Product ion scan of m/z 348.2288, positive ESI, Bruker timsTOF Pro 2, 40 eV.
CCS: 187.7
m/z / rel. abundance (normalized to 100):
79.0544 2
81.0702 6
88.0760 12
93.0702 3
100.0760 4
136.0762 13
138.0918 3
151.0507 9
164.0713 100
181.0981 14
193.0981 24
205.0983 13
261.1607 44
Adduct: [M+H]+
Formula: C19H29N3O3
Groups: amide; phenol; tertiary amine; pyridine; piperidine; morpholine
Smiles: CC(C)c1cc(C(=O)N2CCC(C)(N3CCOCC3)CC2)cc(O)n1
Name: 4-[4-methyl-4-(morpholin-4-yl)piperidine-1-carbonyl]-6-(propan-2-yl)pyridin-2-ol
